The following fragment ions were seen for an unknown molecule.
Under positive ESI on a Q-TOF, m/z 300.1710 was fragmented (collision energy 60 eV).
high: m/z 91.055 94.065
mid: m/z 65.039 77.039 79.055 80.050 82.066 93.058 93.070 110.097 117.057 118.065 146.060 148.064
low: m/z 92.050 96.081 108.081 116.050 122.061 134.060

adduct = [M+H]+
formula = C17H21N3O2
groups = secondary amine; benzene ring; piperidine
smiles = c1ccc(OCc2noc(C3CC4CCC3NC4)n2)c(C)c1
